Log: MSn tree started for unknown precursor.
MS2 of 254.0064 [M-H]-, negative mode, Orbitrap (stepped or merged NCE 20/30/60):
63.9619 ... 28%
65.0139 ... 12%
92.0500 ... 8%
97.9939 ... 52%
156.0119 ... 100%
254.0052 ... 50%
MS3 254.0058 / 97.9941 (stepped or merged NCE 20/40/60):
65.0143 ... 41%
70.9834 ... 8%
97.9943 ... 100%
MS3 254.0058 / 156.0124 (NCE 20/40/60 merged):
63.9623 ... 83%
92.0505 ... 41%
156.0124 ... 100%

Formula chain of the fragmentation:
C9H8N3O2S2-, minus C6H6NO2S gives C3H2N2S-
C9H8N3O2S2-, minus C3H2N2S gives C6H6NO2S-
- Empirical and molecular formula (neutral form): C9H9N3O2S2
- Predicted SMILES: Nc1ccc(S(=O)(=O)Nc2nccs2)cc1
- Known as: sulfathiazole
